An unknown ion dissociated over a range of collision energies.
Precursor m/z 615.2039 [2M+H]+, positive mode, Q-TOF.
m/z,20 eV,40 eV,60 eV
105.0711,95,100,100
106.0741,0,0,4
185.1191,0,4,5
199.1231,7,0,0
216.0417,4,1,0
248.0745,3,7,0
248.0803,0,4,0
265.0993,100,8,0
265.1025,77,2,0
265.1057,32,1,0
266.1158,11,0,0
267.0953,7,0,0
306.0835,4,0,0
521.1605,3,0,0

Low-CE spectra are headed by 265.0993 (C13H17N2O2S+); high-CE spectra are headed by 105.0711 (C8H9+).
Q: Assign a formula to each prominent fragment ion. 265.0993 C13H17N2O2S+, 105.0711 C8H9+. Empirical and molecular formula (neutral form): C14H17N3O3S. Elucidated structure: Cc1ccc(CNS(=O)(=O)c2cc(C(N)=O)n(C)c2)cc1.
